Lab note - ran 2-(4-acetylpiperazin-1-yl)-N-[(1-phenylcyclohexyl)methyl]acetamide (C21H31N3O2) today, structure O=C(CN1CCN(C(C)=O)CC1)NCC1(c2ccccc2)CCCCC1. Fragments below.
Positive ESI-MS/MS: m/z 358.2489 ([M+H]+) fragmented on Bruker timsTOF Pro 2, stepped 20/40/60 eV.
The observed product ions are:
{"ions": [[358.250, 100, "C21H32N3O2+"], [316.239, 22, "C19H30N3O+"], [141.103, 83, "C7H13N2O+"], [112.076, 16, "C6H10NO+"], [99.092, 86, "C5H11N2+"], [91.054, 7, "C7H7+"], [86.060, 8, "C4H8NO+"], [84.068, 3, "C4H8N2+"], [82.065, 4, "C5H8N+"], [70.065, 9, "C4H8N+"]]}
CCS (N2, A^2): 195.2
